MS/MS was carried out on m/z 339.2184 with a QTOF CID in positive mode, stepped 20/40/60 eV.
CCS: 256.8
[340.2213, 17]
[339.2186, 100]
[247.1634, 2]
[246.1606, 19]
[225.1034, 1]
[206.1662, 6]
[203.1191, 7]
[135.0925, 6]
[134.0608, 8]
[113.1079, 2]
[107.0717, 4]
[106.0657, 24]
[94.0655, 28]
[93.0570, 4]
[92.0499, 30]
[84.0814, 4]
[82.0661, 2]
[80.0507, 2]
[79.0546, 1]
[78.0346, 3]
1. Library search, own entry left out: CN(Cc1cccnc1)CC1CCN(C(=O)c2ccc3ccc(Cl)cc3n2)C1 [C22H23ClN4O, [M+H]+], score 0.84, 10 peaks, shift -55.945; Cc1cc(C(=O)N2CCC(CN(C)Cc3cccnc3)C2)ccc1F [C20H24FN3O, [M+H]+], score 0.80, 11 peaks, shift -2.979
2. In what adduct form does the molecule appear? [M+H]+
3. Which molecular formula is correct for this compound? C20H26N4O
4. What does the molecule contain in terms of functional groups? amide, tertiary amine, pyridine, pyrrolidine
5. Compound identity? 1-[3-({methyl[(pyridin-3-yl)methyl]amino}methyl)pyrrolidin-1-yl]-2-(pyridin-3-yl)propan-1-one
6. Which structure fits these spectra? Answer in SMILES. n1cccc(CN(C)CC2CCN(C(=O)C(C)c3cccnc3)C2)c1
